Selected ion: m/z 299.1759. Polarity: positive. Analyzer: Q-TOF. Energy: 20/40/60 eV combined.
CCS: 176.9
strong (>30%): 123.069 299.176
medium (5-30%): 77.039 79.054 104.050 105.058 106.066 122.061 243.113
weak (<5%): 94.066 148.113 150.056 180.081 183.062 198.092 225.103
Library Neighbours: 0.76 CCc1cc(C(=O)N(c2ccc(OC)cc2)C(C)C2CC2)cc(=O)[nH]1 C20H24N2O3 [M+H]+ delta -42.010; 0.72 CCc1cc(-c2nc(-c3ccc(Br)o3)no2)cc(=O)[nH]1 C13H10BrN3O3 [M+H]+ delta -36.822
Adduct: [M+H]+
Neutral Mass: 298.1681
Candidate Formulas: C12H28Cl2N4 (-1.6 ppm), C18H22N2O2 (+1.7 ppm), C8H20F2N8O2 (+3.0 ppm), C16H27O3P (-3.9 ppm), C11H19FN8O (+6.8 ppm); 25 CHNOPSFCl formulas within 10 ppm
Formula: C18H22N2O2
Precursor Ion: C18H23N2O2+
Fragments: 243.113 C14H15N2O2+; 123.069 C7H9NO+; 122.061 C7H8NO+; 106.066 C7H8N+; 105.058 C7H7N+; 104.050 C7H6N+; 79.054 C6H7+; 77.039 C6H5+
Smiles: CCCCN(C(=O)c1cc(CC)[nH]c(=O)c1)c1ccccc1
